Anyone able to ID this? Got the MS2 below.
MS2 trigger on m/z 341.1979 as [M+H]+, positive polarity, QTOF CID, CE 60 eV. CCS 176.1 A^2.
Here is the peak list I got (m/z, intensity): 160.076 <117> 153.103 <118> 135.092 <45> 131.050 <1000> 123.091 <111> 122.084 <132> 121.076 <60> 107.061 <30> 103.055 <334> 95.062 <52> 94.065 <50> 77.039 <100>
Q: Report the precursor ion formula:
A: C19H25N4O2+
Q: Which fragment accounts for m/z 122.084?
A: C7H10N2+
Q: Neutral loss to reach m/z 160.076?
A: C9H15N3O
Q: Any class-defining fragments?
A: 77.039 = phenyl
Q: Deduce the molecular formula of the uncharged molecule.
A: C19H24N4O2
Q: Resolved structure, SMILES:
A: C(NCC1CCOC1c1ccnn1C)c1ccc2c(c1)C(=O)NCC2
